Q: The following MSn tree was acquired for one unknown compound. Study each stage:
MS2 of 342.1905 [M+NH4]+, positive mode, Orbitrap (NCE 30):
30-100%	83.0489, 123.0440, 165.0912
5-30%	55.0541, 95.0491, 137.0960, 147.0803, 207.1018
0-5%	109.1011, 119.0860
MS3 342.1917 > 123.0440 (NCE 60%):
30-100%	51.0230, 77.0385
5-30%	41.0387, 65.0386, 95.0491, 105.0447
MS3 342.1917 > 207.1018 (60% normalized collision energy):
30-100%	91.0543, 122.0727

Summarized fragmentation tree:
C17H28NO6+ -(C10H21NO4)-> C7H7O2+
C17H28NO6+ -(C5H13NO3)-> C12H15O3+
Best-fit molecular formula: C17H24O6
Chemical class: Lipids and lipid-like molecules > Prenol lipids > Monoterpenoids
Structure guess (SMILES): CC=C(C)C(=O)OC1C=C(CO)C(=O)C(OC(C)=O)C1C(C)C
Best-known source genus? Sphaeranthus
